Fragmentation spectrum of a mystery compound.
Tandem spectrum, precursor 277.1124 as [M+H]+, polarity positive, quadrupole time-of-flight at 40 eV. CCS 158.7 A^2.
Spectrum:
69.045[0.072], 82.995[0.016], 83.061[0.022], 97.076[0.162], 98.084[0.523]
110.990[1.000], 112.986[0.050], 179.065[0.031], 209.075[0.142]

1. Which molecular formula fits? C13H16N4OS
2. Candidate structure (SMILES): CN1CCN(C(=O)c2cccs2)CC1c1ncc[nH]1
